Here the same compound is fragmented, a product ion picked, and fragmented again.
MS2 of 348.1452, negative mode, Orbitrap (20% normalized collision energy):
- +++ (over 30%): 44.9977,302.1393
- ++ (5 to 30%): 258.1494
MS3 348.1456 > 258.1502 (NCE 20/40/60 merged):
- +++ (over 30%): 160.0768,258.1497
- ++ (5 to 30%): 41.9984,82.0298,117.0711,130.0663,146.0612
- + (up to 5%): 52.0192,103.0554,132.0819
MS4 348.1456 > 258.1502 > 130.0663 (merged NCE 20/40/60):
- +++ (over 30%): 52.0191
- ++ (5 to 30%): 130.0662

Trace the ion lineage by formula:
C18H22NO6- -(C2H2O4)-> C16H20NO2- -(C7H12O2)-> C9H8N-
Q: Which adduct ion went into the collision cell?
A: [M+HCOO]-
Q: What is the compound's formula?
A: C17H21NO4
Q: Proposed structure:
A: O=C1OC(C(=O)NCC2(O)CCCCC2)Cc2ccccc21
